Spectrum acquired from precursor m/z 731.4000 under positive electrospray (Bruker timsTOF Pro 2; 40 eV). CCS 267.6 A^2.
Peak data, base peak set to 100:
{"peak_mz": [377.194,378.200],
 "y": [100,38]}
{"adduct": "[2M+Na]+", "formula": "C20H26N4O2", "fragments": "377.194 C20H26N4NaO2+"}
